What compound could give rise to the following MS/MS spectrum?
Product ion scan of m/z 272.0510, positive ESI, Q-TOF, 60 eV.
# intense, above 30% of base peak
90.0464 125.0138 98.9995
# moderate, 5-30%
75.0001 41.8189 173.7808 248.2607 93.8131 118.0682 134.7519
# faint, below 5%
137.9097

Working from [M+H-NH3]+: M = 272.0510 + 16.0193 = 288.0703 Da.
Mass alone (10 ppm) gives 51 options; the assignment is C12H17ClN2O2S, error +1.2 ppm, RDBE 5.
Product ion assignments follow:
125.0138 C7H6Cl+, loss of C5H9NO2S; chlorobenzyl
90.0464 C7H6+, loss of C5H9ClNO2S
Parts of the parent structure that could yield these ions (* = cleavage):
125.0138 *c1ccc(C)cc1Cl
90.0464 *c1ccc(C)cc1*
Conclusion: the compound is c1cc(C)cc(Cl)c1S(=O)(=O)N1CCC(N)CC1, formula C12H17ClN2O2S.
